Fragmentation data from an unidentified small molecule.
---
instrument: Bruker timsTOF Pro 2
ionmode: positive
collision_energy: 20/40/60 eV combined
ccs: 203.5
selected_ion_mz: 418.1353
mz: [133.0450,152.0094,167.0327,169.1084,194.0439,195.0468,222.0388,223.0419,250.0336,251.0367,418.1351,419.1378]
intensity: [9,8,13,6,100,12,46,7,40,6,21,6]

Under [M+H]+, neutral M equals 418.1353 - 1.0073 = 417.1280 Da.
Elemental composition C19H20FN5O3S (+2.2 ppm, RDBE 12), picked from 175 formulas within 10 ppm.
Fragment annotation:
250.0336 C12H9FNO2S+, loss of C7H12N4O
222.0388 C11H9FNOS+, loss of C8H12N4O2
194.0439 C10H9FNS+, loss of C9H12N4O3
169.1084 C7H13N4O+, loss of C12H8FNO2S
The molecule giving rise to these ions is Cc1sc(=O)n(CC(=O)Nc2ccn(CC(=O)N(C)C)n2)c1-c1ccc(F)cc1 (C19H20FN5O3S).
